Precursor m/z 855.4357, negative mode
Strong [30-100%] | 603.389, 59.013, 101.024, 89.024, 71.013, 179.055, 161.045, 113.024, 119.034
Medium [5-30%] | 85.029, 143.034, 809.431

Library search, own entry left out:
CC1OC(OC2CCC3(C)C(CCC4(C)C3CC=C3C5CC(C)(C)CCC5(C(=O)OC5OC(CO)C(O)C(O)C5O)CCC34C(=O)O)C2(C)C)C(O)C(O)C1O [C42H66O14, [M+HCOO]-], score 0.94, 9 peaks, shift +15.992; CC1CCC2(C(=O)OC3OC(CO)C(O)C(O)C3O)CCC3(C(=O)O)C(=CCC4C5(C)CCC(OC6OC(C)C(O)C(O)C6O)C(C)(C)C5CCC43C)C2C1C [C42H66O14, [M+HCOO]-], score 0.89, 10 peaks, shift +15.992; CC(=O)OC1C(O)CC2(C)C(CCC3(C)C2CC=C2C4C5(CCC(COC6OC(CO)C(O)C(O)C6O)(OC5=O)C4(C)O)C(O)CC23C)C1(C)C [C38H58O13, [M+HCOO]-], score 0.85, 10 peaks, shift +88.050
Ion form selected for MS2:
[M+HCOO]-
Best-fit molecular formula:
C42H66O15
Identify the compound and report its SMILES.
C1CC2(C(=O)O)C(=CCC3C4(C)CCC(OC5OC(CO)C(O)C(O)C5O)C(C)(C)C4CCC32C)C2C(C)C(C)CCC12C(=O)OC1OC(CO)C(O)C(O)C1O
Instrument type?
Orbitrap ID-X
Collision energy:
stepped or merged NCE 15/20/60
